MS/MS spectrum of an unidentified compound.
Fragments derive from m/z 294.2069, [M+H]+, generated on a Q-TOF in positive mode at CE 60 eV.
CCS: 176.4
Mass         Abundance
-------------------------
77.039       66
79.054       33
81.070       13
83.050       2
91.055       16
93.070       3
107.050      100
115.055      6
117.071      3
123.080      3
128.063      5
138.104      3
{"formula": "C17H27NO3", "smiles": "C1(CCO)(NCc2cccc(OC(C)C)c2)CCOCC1", "name": "2-[4-({[3-(propan-2-yloxy)phenyl]methyl}amino)oxan-4-yl]ethan-1-ol"}
